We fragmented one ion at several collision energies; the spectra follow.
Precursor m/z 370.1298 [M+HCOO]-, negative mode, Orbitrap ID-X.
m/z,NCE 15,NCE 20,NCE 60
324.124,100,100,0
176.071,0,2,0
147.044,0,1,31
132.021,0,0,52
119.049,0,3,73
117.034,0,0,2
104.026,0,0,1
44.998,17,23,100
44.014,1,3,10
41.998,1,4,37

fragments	324.124 C19H18NO4-, 147.044 C9H7O2-, 132.021 C8H4O2-, 119.049 C8H7O-, 44.014 CH2NO-, 41.998 CNO-
formula	C19H19NO4
smiles	COc1cccc2cc(C(=O)NCCC(O)c3ccccc3)oc12
